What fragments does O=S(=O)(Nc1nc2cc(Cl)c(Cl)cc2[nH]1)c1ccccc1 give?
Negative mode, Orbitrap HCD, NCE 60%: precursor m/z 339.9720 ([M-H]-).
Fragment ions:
dominant: 63.962, 141.001, 198.970 | intermediate: 93.034 | minor: 127.017, 162.994, 199.978
